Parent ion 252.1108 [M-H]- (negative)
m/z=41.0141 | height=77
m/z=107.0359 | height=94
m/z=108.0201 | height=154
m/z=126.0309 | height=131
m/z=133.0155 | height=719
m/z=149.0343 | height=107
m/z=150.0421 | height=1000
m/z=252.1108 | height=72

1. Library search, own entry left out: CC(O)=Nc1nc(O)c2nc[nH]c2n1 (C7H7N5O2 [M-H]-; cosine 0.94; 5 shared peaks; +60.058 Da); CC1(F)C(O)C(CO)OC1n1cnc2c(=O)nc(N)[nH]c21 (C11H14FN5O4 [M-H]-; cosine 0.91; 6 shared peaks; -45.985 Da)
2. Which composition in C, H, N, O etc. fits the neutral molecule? C10H15N5O3
3. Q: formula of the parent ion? C10H14N5O3-
4. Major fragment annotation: 150.0421 C5H4N5O-; 149.0343 C5H3N5O-; 133.0155 C5HN4O-; 107.0359 C4H3N4-
5. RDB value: 6
6. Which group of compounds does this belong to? Imidazopyrimidines
7. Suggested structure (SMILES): Nc1nc(=O)c2ncn(CC(CO)CCO)c2[nH]1
8. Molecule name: Omaciclovir
9. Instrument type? Orbitrap ID-X
10. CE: 45% (normalized)
